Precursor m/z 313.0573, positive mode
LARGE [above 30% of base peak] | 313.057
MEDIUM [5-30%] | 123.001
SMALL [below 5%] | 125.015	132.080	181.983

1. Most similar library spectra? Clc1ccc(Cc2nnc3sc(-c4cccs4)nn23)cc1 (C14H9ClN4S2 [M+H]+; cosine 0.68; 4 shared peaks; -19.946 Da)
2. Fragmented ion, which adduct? [M+H]+
3. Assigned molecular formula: C15H12N4S2
4. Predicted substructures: benzene ring; thiophene
5. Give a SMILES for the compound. Cc1cc(C)cc(-c2nnc3sc(-c4cccs4)nn23)c1
6. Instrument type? Orbitrap ID-X
7. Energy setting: NCE 20%
